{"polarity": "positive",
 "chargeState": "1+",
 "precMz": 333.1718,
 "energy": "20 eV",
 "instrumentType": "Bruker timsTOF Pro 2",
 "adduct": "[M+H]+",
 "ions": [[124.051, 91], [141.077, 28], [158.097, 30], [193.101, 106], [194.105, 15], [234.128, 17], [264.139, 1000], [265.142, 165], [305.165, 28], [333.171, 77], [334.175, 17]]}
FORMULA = C20H20N4O
GROUPS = amide; benzene ring
SMILES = O=C(CCn1ccnn1)N1CCc2ccccc2C1c1ccccc1
NAME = 1-[(1R)-1-phenyl-1,2,3,4-tetrahydroisoquinolin-2-yl]-3-(1H-1,2,3-triazol-1-yl)propan-1-one
